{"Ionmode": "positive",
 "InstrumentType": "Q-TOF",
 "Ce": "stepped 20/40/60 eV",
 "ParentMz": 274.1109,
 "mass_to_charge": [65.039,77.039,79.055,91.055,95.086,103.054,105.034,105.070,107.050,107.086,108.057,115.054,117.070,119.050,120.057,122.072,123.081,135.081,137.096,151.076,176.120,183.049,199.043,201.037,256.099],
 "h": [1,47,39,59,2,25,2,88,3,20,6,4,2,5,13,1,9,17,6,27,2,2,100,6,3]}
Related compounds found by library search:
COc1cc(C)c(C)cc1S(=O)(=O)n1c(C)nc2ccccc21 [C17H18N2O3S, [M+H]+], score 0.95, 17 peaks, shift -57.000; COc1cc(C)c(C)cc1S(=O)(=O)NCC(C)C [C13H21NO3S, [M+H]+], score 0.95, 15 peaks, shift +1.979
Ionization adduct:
[M+H]+
So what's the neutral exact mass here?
273.1035
Best-fit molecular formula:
C12H19NO4S
What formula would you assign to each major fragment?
199.043 C9H11O3S+; 135.081 C9H11O+; 120.057 C8H8O+; 107.086 C8H11+; 105.070 C8H9+; 103.054 C8H7+; 91.055 C7H7+; 77.039 C6H5+
What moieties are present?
alcohol; methoxy; sulfonamide; benzene ring
Resolved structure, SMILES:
COc1cc(C)c(C)cc1S(=O)(=O)NCC(C)O
